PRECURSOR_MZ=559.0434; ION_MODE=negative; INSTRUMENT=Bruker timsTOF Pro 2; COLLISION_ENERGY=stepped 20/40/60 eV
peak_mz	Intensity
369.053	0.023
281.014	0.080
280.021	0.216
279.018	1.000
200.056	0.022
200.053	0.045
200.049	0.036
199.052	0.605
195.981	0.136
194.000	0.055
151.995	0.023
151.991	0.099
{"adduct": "[2M-H]-", "formula": "C12H9ClN2O4", "fragments": "279.018 C12H8ClN2O4-, 199.052 C11H7N2O2-, 195.981 C8H3ClNO3-, 151.991 C7H3ClNO-", "smiles": "Cc1cc(C(=O)Nc2ccc(Cl)c(C(=O)O)c2)on1", "name": "2-chloro-5-(3-methyl-1,2-oxazole-5-amido)benzoic acid"}
